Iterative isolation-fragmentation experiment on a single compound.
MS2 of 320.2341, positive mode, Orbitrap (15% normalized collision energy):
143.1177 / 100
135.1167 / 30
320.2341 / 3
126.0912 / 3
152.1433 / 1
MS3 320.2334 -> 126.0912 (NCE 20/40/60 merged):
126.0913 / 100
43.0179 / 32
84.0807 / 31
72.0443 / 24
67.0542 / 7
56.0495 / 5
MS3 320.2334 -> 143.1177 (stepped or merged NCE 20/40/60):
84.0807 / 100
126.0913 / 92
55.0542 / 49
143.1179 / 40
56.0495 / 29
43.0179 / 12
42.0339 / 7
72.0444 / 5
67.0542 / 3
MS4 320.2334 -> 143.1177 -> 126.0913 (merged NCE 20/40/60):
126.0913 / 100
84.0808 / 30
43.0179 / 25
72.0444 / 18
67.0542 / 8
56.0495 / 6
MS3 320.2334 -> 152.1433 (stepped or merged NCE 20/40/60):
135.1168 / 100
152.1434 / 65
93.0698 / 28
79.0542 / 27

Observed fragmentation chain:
C18H30N3O2+ -(C11H18N2O)-> C7H12NO+
C18H30N3O2+ -(C11H15NO)-> C7H15N2O+ -(H3N)-> C7H12NO+
C18H30N3O2+ -(C8H12N2O2)-> C10H18N+
Adduct	[M+H]+
Formula	C18H29N3O2
Class	N-acylpiperidines
Smiles	CC(=O)N1CCC(NC(=O)NC23CC4CC(CC(C4)C2)C3)CC1
